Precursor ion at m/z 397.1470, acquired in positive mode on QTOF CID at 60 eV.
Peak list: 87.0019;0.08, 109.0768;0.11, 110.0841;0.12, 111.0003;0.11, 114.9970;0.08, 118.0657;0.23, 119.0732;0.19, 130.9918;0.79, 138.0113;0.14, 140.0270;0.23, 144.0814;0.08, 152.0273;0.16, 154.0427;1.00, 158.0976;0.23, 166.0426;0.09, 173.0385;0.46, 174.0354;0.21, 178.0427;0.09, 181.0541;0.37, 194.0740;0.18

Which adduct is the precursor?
[M+H]+
Formulas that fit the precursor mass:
C17H30Cl2N2O2S (-2.0 ppm), C18H25ClN4O2S (+2.6 ppm), C25H26Cl2 (-3.6 ppm), C18H22ClFN4O3 (+8.3 ppm), C17H22FN4O4P (+8.7 ppm); 151 CHNOPSFCl formulas within 10 ppm
Best-fit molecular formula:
C18H25ClN4O2S
Peak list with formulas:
181.0541 C7H9N4S+; 154.0427 C6H8N3S+; 140.0270 C5H6N3S+; 130.9918 C3H3N2O2S+; 118.0657 C8H8N+
What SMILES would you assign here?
CC(C)n1cnc(S(=O)(=O)N2CCN(c3ccc(Cl)cc3)CC2(C)C)c1
